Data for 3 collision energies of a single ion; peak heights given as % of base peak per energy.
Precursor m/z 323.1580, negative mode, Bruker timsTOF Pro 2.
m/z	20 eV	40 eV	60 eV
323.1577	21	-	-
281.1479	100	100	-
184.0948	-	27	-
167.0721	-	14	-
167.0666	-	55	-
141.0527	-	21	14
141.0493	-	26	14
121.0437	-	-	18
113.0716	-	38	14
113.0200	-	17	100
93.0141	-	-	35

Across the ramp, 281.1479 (C15H19F2N2O-) is the base peak at the low end and 113.0200 (C6H3F2-) at the high end.
Question: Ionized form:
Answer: [M-H]-
Question: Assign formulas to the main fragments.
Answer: 281.1479 C15H19F2N2O-; 184.0948 C10H12F2N-; 167.0666 C10H9F2-; 141.0527 C8H7F2-; 113.0716 C5H9N2O-; 113.0200 C6H3F2-; 93.0141 C6H2F-
Question: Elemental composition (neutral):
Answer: C17H22F2N2O2
Question: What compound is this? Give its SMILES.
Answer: CC(=O)N1CCCC1C(=O)NC(C)CCc1ccc(F)c(F)c1
